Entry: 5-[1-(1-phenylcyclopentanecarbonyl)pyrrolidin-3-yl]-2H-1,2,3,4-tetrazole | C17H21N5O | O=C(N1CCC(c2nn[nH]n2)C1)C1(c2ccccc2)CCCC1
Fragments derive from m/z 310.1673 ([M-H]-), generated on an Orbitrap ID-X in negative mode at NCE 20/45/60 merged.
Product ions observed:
# LARGE, 30-100%
310.1675
# MEDIUM, 5-30%
42.0093
# SMALL, 0-5%
95.0358
